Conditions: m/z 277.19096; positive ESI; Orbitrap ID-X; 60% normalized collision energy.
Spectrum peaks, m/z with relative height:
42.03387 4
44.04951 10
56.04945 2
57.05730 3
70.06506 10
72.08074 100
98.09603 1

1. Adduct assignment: [M+H]+
2. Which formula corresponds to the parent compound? C16H24N2O2
3. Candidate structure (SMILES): CN(C)CCOc1cccc(NC(=O)C2CCCC2)c1
